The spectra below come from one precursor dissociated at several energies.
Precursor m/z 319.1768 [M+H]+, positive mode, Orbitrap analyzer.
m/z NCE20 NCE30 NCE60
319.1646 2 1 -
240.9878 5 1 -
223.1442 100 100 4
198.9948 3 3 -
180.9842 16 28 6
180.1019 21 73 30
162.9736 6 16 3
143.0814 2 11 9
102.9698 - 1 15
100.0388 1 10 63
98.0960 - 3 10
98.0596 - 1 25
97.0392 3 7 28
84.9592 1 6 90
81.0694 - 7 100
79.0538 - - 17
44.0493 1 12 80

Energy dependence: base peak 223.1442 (C12H19N2O2+) at low CE -> 81.0694 (C6H9+) at high CE.
FRAGMENTS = 223.1442 C12H19N2O2+; 180.1019 C10H14NO2+; 143.0814 C6H11N2O2+; 100.0388 C4H6NO2+; 98.0960 C6H12N+; 98.0596 C5H8NO+; 97.0392 C4H5N2O+; 81.0694 C6H9+
FORMULA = C16H22N4O3
SMILES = CN1CC(C(=O)NC2CCC(Oc3ncccn3)CC2)CC1=O
